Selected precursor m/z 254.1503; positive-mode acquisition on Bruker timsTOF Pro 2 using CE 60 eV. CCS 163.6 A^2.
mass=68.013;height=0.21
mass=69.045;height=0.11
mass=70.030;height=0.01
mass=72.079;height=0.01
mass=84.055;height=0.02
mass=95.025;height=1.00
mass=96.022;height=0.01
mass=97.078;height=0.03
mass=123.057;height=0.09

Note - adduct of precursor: [M+H]+
Neutral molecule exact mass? 253.1426
Which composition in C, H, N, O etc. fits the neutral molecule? C12H19N3O3
Fragmentation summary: 123.057 C6H7N2O+, 97.078 C5H9N2+, 95.025 C4H3N2O+, 69.045 C3H5N2+
Candidate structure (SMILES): CCn1cc(C(=O)NC(C)(CC)CC(=O)O)cn1
Compound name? 3-[(1-ethyl-1H-pyrazol-4-yl)formamido]-3-methylpentanoic acid
